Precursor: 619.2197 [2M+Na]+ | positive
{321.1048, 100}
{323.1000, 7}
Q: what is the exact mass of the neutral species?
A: 298.1151
Q: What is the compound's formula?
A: C14H19FN2O2S
Q: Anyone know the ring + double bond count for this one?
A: 6
Q: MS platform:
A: Bruker timsTOF Pro 2
Q: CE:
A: 40 eV
Q: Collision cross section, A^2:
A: 245.2
